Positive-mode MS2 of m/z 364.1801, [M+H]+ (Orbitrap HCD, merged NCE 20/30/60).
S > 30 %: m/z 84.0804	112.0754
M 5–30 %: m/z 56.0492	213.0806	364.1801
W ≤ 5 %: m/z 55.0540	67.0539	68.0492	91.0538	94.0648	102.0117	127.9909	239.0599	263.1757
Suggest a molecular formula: C17H25N5O2S. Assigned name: N1-({bicyclo[2.2.1]heptan-2-yl}methyl)-N4-(1,3,4-thiadiazol-2-yl)piperidine-1,4-dicarboxamide. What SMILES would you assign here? n1csc(NC(=O)C2CCN(C(=O)NCC3CC4CCC3C4)CC2)n1.
